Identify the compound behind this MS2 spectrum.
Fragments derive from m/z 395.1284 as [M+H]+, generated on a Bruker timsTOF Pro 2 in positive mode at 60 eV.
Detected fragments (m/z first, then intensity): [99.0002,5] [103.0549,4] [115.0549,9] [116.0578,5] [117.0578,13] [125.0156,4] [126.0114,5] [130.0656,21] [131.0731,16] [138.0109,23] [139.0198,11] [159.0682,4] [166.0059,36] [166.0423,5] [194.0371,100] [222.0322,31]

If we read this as [M+H]+, the neutral should be 395.1284 - 1.0073 = 394.1211 Da.
Accurate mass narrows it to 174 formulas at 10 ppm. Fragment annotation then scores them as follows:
C19H24ClN2O3P -0.5 ppm, 100%
C20H24Cl2N2O2 -0.9 ppm, 100%
C21H19ClN4O2 +3.7 ppm, 100%
Fragments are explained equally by C21H19ClN4O2 and C20H24Cl2N2O2; identified formula C21H19ClN4O2 (+3.7 ppm, RDBE 14).
Explained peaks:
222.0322 C11H9ClNO2+, loss of C10H11N3
194.0371 C10H9ClNO+, loss of C11H11N3O
166.0059 C8H5ClNO+, loss of C13H15N3O
139.0198 C10H3O+, loss of C11H17ClN4O
138.0109 C7H5ClN+, loss of C14H15N3O2
131.0731 C9H9N+, loss of C12H11ClN3O2
130.0656 C9H8N+, loss of C12H12ClN3O2
126.0114 C6H5ClN+, loss of C15H15N3O2
117.0578 C8H7N+, loss of C13H13ClN3O2
Annotation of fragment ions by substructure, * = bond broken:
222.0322 *C(=O)c1cc(N2CCCC2=O)ccc1Cl
194.0371 *c1cc(N2CCCC2=O)ccc1Cl
All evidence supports C21H19ClN4O2 with the connectivity n1c(C)cc(NC(=O)c2cc(N3CCCC3=O)ccc2Cl)n1-c1ccccc1.
Caveat: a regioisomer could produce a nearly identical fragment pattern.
